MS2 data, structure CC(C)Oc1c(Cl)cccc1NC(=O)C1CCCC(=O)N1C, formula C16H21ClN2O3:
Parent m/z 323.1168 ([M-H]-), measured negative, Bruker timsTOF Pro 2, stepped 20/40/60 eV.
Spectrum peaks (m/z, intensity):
• 167.986 → 1000 <C7H3ClNO2->
• 281.070 → 574 <C13H14ClN2O3->
• 323.117 → 509 <C16H20ClN2O3->
• 142.007 → 506 <C6H5ClNO->
